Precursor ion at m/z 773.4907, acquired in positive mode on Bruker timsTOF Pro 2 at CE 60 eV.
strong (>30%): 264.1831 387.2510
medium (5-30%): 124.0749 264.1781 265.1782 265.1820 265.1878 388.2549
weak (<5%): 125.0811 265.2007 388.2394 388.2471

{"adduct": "[2M+H]+", "formula": "C20H30N6O2", "precursor_ion": "C40H61N12O4+", "fragments": "387.2510 C20H31N6O2+, 264.1831 C13H22N5O+, 124.0749 C7H10NO+", "rdbe": "9", "smiles": "CCc1onc(C)c1CNC1CCN(c2nc(C(=O)N(C)C)nc(C)c2C)C1"}
